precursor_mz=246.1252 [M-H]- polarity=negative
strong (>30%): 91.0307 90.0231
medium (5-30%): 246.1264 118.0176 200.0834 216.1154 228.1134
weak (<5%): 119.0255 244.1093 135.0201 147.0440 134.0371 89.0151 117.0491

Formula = C13H17N3O2
Precursor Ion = C13H16N3O2-
Neutral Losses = H2O (water) to 228.1134, CH2O (formaldehyde) to 216.1154
Rdbe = 7
Smiles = N#Cc1c[nH]c(C(=O)N2CCCCC2CCO)c1
Instrument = Bruker timsTOF Pro 2
Collision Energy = 40 eV
Ccs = 157.0
